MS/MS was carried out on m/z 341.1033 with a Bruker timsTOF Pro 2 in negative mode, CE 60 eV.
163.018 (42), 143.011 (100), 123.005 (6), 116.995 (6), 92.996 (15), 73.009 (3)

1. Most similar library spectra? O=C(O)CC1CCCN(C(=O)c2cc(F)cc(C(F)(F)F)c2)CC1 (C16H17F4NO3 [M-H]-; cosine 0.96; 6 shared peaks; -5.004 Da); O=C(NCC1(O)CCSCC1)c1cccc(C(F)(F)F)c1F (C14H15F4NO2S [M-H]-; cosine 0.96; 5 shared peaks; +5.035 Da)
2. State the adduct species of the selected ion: [M-H]-
3. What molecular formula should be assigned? C15H14F4N4O
4. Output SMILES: O=C(NCc1nnc2n1CCCC2)c1ccc(C(F)(F)F)c(F)c1
